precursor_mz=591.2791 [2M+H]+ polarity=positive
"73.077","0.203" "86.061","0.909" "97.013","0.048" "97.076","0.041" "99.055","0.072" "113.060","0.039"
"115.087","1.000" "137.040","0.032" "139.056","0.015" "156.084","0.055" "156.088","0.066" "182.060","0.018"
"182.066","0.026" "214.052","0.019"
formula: C14H21N3O2S
fragments: 115.087 C5H11N2O+, 86.061 C4H8NO+, 73.077 C3H9N2+
name: N-[2-methyl-3-(thiophen-2-yl)propyl]-5-oxo-1,4-diazepane-1-carboxamide
smiles: CC(CNC(=O)N1CCNC(=O)CC1)Cc1cccs1
instrument: Bruker timsTOF Pro 2
collision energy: 60 eV
ccs: 226.9
